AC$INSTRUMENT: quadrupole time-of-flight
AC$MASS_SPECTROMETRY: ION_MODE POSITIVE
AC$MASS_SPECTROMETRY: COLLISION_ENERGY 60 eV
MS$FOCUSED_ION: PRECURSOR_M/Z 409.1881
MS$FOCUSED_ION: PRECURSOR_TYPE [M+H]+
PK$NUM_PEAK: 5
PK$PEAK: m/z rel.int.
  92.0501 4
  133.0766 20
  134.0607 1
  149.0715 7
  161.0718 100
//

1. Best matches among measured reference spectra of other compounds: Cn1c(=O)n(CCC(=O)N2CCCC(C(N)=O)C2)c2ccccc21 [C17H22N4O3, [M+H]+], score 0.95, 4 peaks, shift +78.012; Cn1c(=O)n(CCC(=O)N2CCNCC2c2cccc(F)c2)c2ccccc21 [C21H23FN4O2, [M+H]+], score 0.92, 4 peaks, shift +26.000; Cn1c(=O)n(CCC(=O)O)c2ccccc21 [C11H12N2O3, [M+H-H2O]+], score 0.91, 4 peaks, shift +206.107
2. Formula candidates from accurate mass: C19H31ClF2N2OS (-1.3 ppm), C22H24N4O4 (+2.6 ppm), C27H24N2O2 (-7.2 ppm), C21H30Cl2N4 (-9.6 ppm); 124 CHNOPSFCl formulas within 10 ppm
3. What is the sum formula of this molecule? C22H24N4O4
4. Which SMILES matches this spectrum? CN(C)C(=O)C1CN(C(=O)CCn2c(=O)n(C)c3ccccc32)c2ccccc2O1
